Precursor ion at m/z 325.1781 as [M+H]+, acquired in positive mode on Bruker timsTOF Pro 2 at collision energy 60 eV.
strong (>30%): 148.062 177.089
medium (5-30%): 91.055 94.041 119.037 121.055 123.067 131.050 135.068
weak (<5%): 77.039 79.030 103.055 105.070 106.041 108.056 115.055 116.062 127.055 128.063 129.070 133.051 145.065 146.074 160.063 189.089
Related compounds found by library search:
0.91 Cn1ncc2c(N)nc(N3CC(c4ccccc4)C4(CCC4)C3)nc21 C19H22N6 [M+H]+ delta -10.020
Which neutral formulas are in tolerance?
C16H24F4O2 (-1.3 ppm), C16H25ClN4O (-2.7 ppm), C17H20N6O (+3.0 ppm), C12H26FN4O3P (-5.7 ppm), C12H20F4N6 (+7.0 ppm); 34 CHNOPSFCl formulas within 10 ppm
Which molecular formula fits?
C17H20N6O
Annotated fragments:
177.089 C7H9N6+, 148.062 C6H6N5+, 119.037 C5H3N4+
Which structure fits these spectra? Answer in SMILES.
COc1ccc(C2CCN(c3nc(N)c4cnn(C)c4n3)C2)cc1
